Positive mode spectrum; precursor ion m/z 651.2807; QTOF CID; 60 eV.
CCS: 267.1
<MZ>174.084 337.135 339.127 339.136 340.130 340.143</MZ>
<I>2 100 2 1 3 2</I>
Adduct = [2M+Na]+
Neutral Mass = 314.1453
Formula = C18H22N2OS
Smiles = Cc1nc(C(=O)N2C(C)CC(c3ccccc3)C2C)c(C)s1
